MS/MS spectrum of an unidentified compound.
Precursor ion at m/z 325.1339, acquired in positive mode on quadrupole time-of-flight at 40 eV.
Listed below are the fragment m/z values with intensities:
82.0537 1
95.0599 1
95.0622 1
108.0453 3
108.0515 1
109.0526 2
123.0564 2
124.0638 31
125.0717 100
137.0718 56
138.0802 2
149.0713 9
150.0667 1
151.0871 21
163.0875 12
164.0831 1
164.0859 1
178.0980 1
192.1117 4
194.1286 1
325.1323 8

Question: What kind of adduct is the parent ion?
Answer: [M+H]+
Question: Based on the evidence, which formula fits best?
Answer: C14H20N4O3S
Question: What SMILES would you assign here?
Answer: COc1ccnc(N2CCN(S(=O)(=O)CCCC#N)CC2)c1
